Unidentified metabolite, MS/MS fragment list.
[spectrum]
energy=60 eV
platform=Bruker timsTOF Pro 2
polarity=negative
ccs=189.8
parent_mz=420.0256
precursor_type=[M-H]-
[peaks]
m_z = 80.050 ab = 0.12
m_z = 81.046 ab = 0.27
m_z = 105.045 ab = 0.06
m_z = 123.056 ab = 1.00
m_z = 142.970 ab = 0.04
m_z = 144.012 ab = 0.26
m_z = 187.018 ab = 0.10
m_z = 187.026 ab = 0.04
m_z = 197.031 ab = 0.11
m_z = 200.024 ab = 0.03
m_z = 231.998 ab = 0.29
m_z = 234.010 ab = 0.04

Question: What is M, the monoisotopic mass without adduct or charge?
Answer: 421.0322
Question: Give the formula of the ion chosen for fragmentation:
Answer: C18H15ClN3O3S2-
Question: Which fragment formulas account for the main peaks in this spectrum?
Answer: 187.018 C6H7N2O3S-, 144.012 C5H6NO2S-, 123.056 C6H7N2O-, 105.045 C6H5N2-, 81.046 C4H5N2-, 80.050 C5H6N-
Question: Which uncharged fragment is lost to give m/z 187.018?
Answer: C12H8ClNS
Question: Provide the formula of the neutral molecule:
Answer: C18H16ClN3O3S2
Question: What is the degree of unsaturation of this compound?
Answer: 12
Question: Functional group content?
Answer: amide, aniline nitrogen, sulfonamide, benzene ring, aryl chloride
Question: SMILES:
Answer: Cn1cc(S(=O)(=O)Nc2ccccc2Sc2ccc(Cl)cc2)cc1C(N)=O
